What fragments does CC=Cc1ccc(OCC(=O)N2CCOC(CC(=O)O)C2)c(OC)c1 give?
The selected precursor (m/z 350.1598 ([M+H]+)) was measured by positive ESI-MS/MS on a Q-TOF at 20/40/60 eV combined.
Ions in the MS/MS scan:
abundant, >30%:
164.084 350.160 149.061 177.092
less abundant, 5-30%:
162.068 163.076 107.050 146.082
CCS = 187.0
